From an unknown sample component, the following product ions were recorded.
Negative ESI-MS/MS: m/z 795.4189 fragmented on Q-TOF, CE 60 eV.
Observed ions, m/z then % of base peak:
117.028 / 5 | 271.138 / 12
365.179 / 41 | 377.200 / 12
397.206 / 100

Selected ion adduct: [2M-H]-
Based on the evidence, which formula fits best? C19H28F2N4O3
Enter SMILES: CCC1CN(C(=O)CC2(OC)CCC2)CCC1NC(=O)c1cc(C(F)F)[nH]n1
